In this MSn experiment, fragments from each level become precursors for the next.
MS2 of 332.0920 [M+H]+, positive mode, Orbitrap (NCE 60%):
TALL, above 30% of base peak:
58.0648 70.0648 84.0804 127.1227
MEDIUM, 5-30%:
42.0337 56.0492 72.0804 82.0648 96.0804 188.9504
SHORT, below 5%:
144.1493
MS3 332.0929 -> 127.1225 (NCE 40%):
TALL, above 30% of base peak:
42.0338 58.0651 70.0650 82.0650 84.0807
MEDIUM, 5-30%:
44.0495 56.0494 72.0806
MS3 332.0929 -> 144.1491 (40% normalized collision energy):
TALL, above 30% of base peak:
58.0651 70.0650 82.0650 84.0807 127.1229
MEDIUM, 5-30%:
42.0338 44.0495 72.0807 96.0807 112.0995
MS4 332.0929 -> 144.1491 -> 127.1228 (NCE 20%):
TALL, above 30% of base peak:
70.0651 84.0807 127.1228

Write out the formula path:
C14H20Cl2N3O2+ -(C7H5Cl2NO2)-> C7H15N2+
C14H20Cl2N3O2+ -(C7H2Cl2O2)-> C7H18N3+ -(H3N)-> C7H15N2+
{"formula": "C14H19Cl2N3O2", "smiles": "CN1CCN(C)C(CNC(=O)c2c(O)cc(Cl)cc2Cl)C1"}
